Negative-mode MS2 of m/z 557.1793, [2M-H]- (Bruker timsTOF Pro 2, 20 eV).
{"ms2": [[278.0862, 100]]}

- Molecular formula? C14H17NO3S
